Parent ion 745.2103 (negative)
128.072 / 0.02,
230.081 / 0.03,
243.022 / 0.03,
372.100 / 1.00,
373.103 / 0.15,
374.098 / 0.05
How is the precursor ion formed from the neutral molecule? [2M-H]-. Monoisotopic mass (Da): 373.1081. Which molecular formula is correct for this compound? C20H20ClNO4. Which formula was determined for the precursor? C40H39Cl2N2O8-. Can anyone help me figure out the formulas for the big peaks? 372.100 C20H19ClNO4-. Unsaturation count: 11. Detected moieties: carboxylic acid, amide, benzene ring, piperidine, aryl chloride. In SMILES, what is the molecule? O=C(O)C1CCN(C(=O)c2ccccc2OCc2ccc(Cl)cc2)CC1. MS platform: Bruker timsTOF Pro 2. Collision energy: 40 eV. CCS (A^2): 266.0.
